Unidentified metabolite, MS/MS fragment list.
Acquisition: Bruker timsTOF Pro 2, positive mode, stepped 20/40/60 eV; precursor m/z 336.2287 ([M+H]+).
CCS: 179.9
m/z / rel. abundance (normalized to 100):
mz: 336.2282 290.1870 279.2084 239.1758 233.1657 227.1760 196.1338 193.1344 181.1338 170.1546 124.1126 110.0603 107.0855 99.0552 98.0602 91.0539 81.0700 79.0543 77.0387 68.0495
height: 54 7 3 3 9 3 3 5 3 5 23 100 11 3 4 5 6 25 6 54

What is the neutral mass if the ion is [M+H]+? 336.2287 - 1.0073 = 335.2214 Da.
Elemental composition C18H29N3O3 (+1.6 ppm, RDBE 6), picked from 16 formulas within 10 ppm.
So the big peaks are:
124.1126 C8H14N+, loss of C10H16N2O3
110.0603 C6H8NO+, loss of C12H22N2O2
107.0855 C8H11+, loss of C10H19N3O3
79.0543 C6H7+, loss of C12H23N3O3
68.0495 C4H6N+, loss of C14H24N2O3
Which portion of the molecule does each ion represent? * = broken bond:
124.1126 *NC1CC(*)C12CCCC2
110.0603 *Cc1c(C)noc1C
107.0855 *C1CC(*)C12CCCC2
The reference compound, CCOC1CC(NC(=O)N(C)Cc2c(C)noc2C)C12CCCC2, has the formula C18H29N3O3.
